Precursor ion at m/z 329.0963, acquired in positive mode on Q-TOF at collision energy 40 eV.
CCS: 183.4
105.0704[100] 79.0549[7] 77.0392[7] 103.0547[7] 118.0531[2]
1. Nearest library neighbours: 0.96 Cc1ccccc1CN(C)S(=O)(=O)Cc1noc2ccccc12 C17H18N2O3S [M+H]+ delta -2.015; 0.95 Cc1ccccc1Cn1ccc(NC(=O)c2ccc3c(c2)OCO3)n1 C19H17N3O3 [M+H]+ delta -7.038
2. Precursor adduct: [M+H]+
3. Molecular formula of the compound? C17H16N2O3S
4. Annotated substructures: sulfone; benzene ring
5. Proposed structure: CC(c1ccccc1)c1nc(-c2ccc(S(C)(=O)=O)cc2)no1
